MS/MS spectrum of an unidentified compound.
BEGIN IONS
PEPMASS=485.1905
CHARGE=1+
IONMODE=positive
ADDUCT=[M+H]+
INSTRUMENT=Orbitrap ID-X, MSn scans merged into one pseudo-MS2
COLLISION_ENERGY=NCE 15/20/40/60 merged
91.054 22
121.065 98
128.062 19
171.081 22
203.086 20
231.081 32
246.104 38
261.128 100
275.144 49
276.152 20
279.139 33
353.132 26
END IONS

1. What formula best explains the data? C25H31ClF2O5
2. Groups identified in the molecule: ester, ketone, alcohol, steroid-type tetracycle
3. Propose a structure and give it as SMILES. CCC(=O)OC1(C(=O)CCl)C(C)CC2C3CC(F)C4=CC(=O)C=CC4(C)C3(F)C(O)CC21C
4. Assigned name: Halobetasol propionate
